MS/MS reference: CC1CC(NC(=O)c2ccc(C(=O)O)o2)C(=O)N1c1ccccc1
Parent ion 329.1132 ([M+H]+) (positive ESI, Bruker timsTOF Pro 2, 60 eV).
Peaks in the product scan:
77.040 37
91.055 8
95.014 31
103.055 9
104.050 7
117.058 16
118.066 45
120.082 100
130.066 14
131.074 16
139.004 54
146.097 9
